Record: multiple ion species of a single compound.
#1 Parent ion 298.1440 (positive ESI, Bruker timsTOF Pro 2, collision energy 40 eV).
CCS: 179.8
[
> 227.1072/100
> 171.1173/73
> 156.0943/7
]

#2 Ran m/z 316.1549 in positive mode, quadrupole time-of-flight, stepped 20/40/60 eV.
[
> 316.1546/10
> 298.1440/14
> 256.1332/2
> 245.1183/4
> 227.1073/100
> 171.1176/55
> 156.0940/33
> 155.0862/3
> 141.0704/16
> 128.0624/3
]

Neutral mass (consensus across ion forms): 315.1473 from 298.1440 as [M+H-H2O]+; 315.1476 from 316.1549 as [M+H]+
FORMULA: C18H21NO4
FRAGMENTS: from the [M+H]+ precursor, 298.1440 C18H20NO3+, 227.1073 C15H15O2+, 171.1176 C13H15+, 156.0940 C12H12+
SMILES: CC(C)(C)c1ccc(-c2ccc(C(=O)NCCC(=O)O)o2)cc1
